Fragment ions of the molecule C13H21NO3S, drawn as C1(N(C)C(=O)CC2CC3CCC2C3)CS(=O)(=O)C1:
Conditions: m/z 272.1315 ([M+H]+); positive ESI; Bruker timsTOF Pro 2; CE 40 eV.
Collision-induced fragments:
Dominant (above 30% of base peak): 95.0859, 109.1020, 178.1238 | Intermediate (5-30%): 67.0548, 81.0704, 98.0608, 107.0864, 112.0768, 113.0846, 136.0776, 140.1072, 166.1238, 192.1394, 206.1548 | Minor (below 5%): 126.0918, 164.1075
